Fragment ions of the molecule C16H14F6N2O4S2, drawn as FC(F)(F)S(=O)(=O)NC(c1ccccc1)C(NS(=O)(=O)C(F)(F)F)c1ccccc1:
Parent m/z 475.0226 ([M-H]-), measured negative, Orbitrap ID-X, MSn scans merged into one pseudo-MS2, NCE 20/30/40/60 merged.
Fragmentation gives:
47.9674 3 OS-
63.9624 5 O2S-
68.9957 11 CF3-
77.9654 100 NO2S-
78.9733 2 HNO2S-
82.9607 5
97.9718 4
147.9682 77 CHF3NO2S-
